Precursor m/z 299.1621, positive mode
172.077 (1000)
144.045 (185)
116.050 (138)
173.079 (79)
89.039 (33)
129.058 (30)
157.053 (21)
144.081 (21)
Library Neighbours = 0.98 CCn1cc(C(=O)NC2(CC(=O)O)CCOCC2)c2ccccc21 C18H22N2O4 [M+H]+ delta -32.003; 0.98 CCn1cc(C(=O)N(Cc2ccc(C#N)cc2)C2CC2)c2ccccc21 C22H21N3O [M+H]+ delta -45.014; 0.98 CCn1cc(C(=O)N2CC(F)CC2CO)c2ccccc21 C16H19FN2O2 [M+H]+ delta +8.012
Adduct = [M+H]+
Neutral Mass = 298.1542
Formula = C15H18N6O
Smiles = CCn1cc(C(=O)Nc2nc(N(C)C)n[nH]2)c2ccccc21
Instrument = Bruker timsTOF Pro 2
Collision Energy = 20/40/60 eV combined
Ccs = 173.2
